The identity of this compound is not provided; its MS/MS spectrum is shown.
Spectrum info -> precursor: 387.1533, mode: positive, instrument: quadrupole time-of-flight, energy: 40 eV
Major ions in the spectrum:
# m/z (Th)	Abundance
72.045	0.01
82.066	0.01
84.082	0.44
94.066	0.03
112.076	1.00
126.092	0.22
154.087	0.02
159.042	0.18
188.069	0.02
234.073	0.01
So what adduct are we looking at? [M+H]+. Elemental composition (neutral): C18H21F3N2O4. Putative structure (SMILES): C1CN(C(C)=O)CCC1C(=O)N(CC(=O)O)Cc1ccc(C(F)(F)F)cc1. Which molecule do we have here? 2-[1-(1-acetylpiperidin-4-yl)-N-{[4-(trifluoromethyl)phenyl]methyl}formamido]acetic acid.
